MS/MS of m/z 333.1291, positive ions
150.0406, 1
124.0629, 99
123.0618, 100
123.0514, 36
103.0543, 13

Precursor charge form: [M+NH4]+
Provide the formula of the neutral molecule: C14H18FNO4S
Elemental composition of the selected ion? C14H22FN2O4S+
Neutral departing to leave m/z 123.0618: C6H14N2O4S
Which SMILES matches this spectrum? Cc1ccc(CS(=O)(=O)N(CC(=O)O)C2CCC2)cc1F
Instrument: Bruker timsTOF Pro 2
CE: 40 eV
